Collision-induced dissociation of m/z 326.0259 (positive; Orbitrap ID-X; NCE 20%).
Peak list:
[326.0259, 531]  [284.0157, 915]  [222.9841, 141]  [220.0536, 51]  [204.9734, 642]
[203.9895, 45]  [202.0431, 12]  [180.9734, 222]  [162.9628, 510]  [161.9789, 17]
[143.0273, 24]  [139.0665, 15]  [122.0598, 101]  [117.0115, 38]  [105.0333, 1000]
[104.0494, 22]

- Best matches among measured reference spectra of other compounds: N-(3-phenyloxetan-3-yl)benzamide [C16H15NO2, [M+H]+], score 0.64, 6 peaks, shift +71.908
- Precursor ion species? [M+H]+
- Theoretical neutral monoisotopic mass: 325.0191
- Formula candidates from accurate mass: C12H11N3O4S2 (-1.5 ppm), C12H14ClF2NOS2 (+3.9 ppm), C18H6F3NS (+4.1 ppm); 45 CHNOPSFCl formulas within 5 ppm
- Provide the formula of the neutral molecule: C12H11N3O4S2
- Ion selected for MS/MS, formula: C12H12N3O4S2+
- Label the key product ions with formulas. 284.0157 C10H10N3O3S2+, 204.9734 C5H5N2O3S2+, 203.9895 C5H6N3O2S2+, 162.9628 C3H3N2O2S2+, 122.0598 C7H8NO+, 105.0333 C7H5O+
